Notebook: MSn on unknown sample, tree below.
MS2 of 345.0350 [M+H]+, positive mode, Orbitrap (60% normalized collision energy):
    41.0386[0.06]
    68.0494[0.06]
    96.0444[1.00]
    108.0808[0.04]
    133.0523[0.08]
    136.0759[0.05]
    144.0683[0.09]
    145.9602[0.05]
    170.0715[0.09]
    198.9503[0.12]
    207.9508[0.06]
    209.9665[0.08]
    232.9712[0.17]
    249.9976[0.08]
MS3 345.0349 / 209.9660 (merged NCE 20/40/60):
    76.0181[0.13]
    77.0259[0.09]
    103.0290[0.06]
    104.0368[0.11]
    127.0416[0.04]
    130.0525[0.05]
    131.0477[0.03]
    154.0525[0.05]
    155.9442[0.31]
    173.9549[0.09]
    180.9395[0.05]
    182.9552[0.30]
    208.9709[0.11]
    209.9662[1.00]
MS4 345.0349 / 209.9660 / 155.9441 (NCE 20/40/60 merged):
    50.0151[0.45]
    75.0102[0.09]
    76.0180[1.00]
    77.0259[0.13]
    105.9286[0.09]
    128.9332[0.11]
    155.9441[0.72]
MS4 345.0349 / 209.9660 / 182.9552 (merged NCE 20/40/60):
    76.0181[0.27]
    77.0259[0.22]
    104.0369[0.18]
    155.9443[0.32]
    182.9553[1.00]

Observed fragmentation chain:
C15H14BrN4O+, minus C8H9NO gives C7H5BrN3+, minus C2H2N2 gives C5H3BrN+
C15H14BrN4O+, minus C8H9NO gives C7H5BrN3+, minus CHN gives C6H4BrN2+
Q: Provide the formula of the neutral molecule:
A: C15H13BrN4O
Q: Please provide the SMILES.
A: N#Cc1cc(Br)cnc1N1CC(COc2cccnc2)C1
